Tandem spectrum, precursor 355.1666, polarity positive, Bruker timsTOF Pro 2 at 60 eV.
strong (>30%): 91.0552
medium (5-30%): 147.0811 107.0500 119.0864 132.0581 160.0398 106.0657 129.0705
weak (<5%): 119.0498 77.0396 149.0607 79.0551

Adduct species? [M+H]+
Formula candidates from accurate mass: C20H28ClFS (+2.5 ppm), C12H27ClN6O2S (-3.2 ppm), C20H22N2O4 (+3.9 ppm), C17H26N2O4S (-5.7 ppm); 63 CHNOPSFCl formulas within 10 ppm
Formula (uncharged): C20H22N2O4
Label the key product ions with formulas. 147.0811 C10H11O+; 107.0500 C7H7O+; 91.0552 C7H7+
Note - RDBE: 11
Annotation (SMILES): COC(=O)c1cccc(CNC(=O)NC2CC(C)Oc3ccccc32)c1
